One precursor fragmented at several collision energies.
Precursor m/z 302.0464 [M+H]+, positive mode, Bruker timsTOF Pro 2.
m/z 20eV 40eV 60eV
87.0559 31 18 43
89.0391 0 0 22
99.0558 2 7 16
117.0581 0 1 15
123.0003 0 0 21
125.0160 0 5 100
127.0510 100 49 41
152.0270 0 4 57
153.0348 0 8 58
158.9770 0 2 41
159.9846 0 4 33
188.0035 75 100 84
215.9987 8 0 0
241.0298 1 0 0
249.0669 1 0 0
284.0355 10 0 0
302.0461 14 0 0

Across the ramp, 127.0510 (C5H7N2O2+) is the base peak at the low end and 125.0160 (C7H6Cl+) at the high end.
1. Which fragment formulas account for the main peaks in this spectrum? 188.0035 C8H8Cl2N+, 159.9846 C7H6Cl2+, 158.9770 C7H5Cl2+, 152.0270 C8H7ClN+, 127.0510 C5H7N2O2+, 125.0160 C7H6Cl+, 123.0003 C7H4Cl+, 117.0581 C8H7N+
2. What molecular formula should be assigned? C12H13Cl2N3O2
3. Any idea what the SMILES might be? Cc1c(Cl)cc(NCC(=O)N2CCNC2=O)cc1Cl
